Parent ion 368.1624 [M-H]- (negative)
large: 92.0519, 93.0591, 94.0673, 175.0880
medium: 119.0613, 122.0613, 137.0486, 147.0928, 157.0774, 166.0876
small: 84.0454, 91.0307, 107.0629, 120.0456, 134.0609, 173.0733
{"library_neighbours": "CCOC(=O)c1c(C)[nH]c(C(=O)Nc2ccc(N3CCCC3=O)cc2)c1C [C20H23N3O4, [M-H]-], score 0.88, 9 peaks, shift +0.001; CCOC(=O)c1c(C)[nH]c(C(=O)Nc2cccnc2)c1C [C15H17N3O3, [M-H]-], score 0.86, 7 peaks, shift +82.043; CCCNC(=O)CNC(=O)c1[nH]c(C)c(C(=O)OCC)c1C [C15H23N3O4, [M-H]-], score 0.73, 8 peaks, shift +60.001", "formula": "C20H23N3O4", "rdbe": "11", "smiles": "CCOC(=O)c1c(C)[nH]c(C(=O)Nc2cccc(N3CCCC3=O)c2)c1C", "instrument": "Bruker timsTOF Pro 2", "collision_energy": "60 eV", "ccs": "202.6"}
